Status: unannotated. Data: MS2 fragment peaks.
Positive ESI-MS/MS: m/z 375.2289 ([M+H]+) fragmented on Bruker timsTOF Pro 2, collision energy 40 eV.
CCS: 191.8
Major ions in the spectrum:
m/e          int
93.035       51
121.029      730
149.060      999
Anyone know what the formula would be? C21H30N2O4. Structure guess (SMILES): CCOc1ccc(C(=O)N2CCC(NC(=O)CCC3CCOC3)CC2)cc1. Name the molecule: N-[1-(4-ethoxybenzoyl)piperidin-4-yl]-3-(oxolan-3-yl)propanamide.
